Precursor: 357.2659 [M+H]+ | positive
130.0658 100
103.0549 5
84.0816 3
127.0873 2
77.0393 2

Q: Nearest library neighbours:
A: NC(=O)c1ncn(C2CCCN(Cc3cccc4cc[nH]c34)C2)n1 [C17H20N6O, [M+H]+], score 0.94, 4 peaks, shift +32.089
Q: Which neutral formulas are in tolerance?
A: C21H32N4O (+2.8 ppm), C15H34F2N4O3 (-3.6 ppm), C11H30F2N10O (+4.0 ppm), C14H29FN10 (+7.2 ppm); 14 CHNOPSFCl formulas within 10 ppm
Q: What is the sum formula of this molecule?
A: C21H32N4O
Q: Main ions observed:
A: 130.0658 C9H8N+
Q: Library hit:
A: 1-(1-tert-butylpiperidin-4-yl)-3-ethyl-3-[(1H-indol-5-yl)methyl]urea
Q: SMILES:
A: CC(C)(C)N1CCC(NC(=O)N(CC)Cc2ccc3[nH]ccc3c2)CC1
Q: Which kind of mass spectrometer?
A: Bruker timsTOF Pro 2
Q: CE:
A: 60 eV
Q: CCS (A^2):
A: 188.8
